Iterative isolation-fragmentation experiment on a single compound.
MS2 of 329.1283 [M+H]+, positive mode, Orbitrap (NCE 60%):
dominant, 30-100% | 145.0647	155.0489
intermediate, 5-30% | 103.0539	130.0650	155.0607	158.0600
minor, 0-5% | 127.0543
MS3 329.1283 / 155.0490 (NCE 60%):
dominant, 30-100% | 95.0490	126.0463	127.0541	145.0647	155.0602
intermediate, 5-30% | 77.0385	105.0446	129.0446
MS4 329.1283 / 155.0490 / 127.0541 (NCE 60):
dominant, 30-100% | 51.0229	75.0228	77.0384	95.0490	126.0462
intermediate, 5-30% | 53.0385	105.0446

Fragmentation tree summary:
C21H17N2O2+, minus C10H10N2O gives C11H7O+, minus CO gives C10H7+
{"formula": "C21H16N2O2", "smiles": "O=C(NCc1cncc(-c2ccco2)c1)c1cccc2ccccc12"}
